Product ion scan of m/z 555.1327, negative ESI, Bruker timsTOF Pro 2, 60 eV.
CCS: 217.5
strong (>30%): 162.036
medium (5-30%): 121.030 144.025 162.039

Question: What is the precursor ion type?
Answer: [2M-H]-
Question: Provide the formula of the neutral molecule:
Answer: C13H11FN2O4
Question: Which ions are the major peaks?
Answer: 162.036 C9H5FNO-; 144.025 C9H3FN-
Question: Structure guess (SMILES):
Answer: O=C(O)CCNC(=O)c1cc(-c2ccc(F)cc2)on1
